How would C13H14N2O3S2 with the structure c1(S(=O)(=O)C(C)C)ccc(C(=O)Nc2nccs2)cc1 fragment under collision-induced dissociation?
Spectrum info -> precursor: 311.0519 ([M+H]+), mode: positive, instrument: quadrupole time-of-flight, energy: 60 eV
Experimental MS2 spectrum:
# Weak (below 5%)
120.021 / 168.996 / 186.024
# Medium (5-30%)
65.039 / 76.031 / 92.026
# Strong (above 30% of base peak)
93.034 / 104.026 / 121.029
